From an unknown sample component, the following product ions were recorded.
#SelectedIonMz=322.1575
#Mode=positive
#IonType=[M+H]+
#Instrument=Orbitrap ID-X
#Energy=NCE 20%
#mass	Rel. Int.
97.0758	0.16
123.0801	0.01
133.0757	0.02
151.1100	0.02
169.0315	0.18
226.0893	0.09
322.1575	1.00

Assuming [M+H]+, subtracting the adduct gives 322.1575 - 1.0073 = 321.1502 Da for the neutral.
Mass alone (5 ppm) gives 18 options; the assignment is C16H23N3O2S, error -2.7 ppm, RDBE 7.
Reading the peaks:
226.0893 C11H16NO2S+, loss of C5H8N2
169.0315 C8H9O2S+, loss of C8H15N3
97.0758 C5H9N2+, loss of C11H15NO2S
Fragments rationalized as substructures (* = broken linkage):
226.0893 *C(C)CNS(=O)(=O)c1ccc(C)c(C)c1
169.0315 *S(=O)(=O)c1ccc(C)c(C)c1
97.0758 *n1nc(C)cc1C
It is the C16H23N3O2S compound drawn as C(C)(CNS(=O)(=O)c1ccc(C)c(C)c1)n1nc(C)cc1C.
Chiral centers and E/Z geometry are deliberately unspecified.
